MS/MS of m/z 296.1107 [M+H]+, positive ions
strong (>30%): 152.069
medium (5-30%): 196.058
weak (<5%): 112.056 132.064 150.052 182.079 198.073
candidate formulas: C12H16F3NO4 (+1.0 ppm), C10H13N7O4 (+1.8 ppm), C11H22NO4PS (+9.2 ppm); 31 CHNOPSFCl formulas within 10 ppm
formula: C12H16F3NO4
groups: carboxylic acid; carbamate; piperidine; trifluoromethyl
smiles: FC(F)(F)C1CCN(C(=O)OCC2CC2)C(C(=O)O)C1
instrument: Bruker timsTOF Pro 2
collision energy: 40 eV
ccs: 158.4
